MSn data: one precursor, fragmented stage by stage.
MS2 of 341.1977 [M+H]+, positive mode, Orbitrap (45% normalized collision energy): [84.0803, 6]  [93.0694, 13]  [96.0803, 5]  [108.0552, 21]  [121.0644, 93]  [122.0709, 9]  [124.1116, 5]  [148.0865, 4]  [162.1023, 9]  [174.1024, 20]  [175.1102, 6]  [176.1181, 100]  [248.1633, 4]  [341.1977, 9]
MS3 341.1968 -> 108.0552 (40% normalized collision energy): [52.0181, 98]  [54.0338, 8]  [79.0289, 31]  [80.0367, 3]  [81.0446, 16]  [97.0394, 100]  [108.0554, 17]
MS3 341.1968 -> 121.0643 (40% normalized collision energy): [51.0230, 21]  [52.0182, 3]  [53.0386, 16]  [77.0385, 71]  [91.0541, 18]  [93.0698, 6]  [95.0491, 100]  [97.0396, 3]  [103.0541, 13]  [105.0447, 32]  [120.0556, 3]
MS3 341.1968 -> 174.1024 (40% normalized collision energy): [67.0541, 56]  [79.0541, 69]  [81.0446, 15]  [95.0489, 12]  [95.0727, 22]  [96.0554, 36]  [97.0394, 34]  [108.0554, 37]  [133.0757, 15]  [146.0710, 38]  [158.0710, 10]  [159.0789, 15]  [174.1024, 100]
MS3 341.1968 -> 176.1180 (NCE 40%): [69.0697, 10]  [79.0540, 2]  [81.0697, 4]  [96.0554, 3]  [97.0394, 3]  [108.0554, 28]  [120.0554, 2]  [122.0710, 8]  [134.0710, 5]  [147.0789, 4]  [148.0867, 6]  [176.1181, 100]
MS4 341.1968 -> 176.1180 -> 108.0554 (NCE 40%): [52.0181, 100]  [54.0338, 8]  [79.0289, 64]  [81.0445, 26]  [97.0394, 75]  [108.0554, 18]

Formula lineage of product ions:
C19H25N4O2+ -(C14H19NO2)-> C5H6N3+
C19H25N4O2+ -(C11H16N4O)-> C8H9O+
C19H25N4O2+ -(C9H13NO2)-> C10H12N3+
C19H25N4O2+ -(C9H11NO2)-> C10H14N3+ -(C5H8)-> C5H6N3+
1. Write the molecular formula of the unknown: C19H24N4O2
2. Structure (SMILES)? CC(Oc1ccccc1)C(=O)NCC1CCN(c2cnccn2)CC1
